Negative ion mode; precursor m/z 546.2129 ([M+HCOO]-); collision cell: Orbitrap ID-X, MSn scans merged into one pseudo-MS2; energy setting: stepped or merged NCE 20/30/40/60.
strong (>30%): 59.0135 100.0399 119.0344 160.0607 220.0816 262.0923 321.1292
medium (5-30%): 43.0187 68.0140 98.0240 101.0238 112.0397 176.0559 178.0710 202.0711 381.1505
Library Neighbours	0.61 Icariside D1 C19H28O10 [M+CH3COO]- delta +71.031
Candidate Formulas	C15H35N9O6S2 (-0.9 ppm), C23H36F5NOS2 (-2.3 ppm), C18H35N3O13 (-4.6 ppm); 120 CHNOPSFCl formulas within 5 ppm
Formula	C18H35N3O13
Class	Organooxygen compounds / Carbohydrates and carbohydrate conjugates
Np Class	Carbohydrates / Polyols
Smiles	NC1C(OC2C(CO)OC(OC3C(CO)OC(O)C(N)C3O)C(N)C2O)OC(CO)C(O)C1O
Name	D-Glucosaminide
Reported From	Mycosphaerella pinodes
